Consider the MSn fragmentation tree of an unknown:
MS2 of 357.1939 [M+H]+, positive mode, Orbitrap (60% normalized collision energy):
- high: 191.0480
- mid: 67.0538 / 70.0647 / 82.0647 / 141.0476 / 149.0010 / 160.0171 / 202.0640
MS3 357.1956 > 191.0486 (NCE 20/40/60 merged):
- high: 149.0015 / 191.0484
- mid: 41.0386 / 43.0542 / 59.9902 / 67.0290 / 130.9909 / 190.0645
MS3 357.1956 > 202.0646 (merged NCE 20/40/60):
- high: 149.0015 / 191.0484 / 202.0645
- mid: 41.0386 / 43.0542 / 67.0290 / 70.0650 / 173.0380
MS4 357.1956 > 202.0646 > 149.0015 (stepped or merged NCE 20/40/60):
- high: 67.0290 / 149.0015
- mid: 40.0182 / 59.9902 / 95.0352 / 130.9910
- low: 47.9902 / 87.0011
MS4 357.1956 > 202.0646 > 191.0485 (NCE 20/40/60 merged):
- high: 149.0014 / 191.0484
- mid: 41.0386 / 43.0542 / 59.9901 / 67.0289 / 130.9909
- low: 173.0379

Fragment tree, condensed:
C16H29N4O3S+ -(C10H18N2)-> C6H11N2O3S+
C16H29N4O3S+ -(C9H17NO)-> C7H12N3O2S+
1. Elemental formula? C16H28N4O3S
2. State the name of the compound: N-(BUTAN-2-YL)-1-{[1-(PROPAN-2-YL)-1H-IMIDAZOL-4-YL]SULFONYL}PIPERIDINE-4-CARBOXAMIDE
3. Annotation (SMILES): CCC(C)NC(=O)C1CCN(S(=O)(=O)c2cn(C(C)C)cn2)CC1
